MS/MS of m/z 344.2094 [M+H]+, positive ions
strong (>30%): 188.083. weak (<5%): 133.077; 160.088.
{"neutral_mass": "343.2008", "formula": "C18H25N5O2", "fragments": "188.083 C10H10N3O+", "smiles": "Cc1cc(C)n2nc(C)c(C(=O)NCC3CN(C4CC4)CCO3)c2n1", "instrument": "Bruker timsTOF Pro 2", "collision_energy": "40 eV", "ccs": "182.7"}
